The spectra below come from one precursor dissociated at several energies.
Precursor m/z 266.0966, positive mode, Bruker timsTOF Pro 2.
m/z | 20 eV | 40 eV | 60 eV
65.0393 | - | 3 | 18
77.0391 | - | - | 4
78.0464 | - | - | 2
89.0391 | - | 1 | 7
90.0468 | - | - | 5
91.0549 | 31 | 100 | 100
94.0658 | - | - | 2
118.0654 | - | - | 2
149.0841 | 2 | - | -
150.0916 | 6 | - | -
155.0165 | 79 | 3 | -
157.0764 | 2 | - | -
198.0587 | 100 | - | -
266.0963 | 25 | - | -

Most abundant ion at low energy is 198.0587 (C9H12NO2S+); at high energy it is 91.0549 (C7H7+).
Question: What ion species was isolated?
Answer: [M+H]+
Question: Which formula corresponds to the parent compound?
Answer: C12H15N3O2S
Question: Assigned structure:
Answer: O=S(=O)(c1cccc(Cn2cccn2)c1)N(C)C
